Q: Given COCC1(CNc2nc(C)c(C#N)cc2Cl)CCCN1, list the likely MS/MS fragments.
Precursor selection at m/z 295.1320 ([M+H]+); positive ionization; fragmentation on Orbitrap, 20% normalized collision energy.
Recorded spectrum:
- mass 44.0494 int 6
- mass 96.0805 int 100
- mass 98.0961 int 8
- mass 128.1067 int 48
- mass 263.1058 int 13
- mass 295.1322 int 93
